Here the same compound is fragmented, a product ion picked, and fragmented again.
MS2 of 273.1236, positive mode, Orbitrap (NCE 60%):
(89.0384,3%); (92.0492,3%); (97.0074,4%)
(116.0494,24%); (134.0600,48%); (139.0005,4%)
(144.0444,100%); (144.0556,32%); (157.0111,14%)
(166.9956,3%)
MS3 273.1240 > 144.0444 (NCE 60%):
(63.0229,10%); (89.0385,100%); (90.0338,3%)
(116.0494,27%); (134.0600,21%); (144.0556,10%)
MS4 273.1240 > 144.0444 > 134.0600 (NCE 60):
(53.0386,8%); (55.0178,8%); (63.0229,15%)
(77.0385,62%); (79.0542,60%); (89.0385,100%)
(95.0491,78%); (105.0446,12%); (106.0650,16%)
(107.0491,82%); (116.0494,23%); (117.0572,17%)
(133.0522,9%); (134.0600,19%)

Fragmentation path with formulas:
C15H17N2O3+ -(C6H11NO2)-> C9H6NO+
Question: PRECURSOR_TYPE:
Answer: [M+H]+
Question: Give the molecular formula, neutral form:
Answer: C15H16N2O3
Question: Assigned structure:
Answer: O=C(O)CC1CCCN1C(=O)c1ccc2cc[nH]c2c1
